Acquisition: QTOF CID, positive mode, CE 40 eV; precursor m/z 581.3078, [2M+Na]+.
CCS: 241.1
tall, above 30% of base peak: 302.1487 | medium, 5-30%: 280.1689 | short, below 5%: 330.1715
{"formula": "C14H21N3O3", "precursor_ion": "C28H42N6NaO6+", "fragments": "302.1487 C14H21N3NaO3+"}
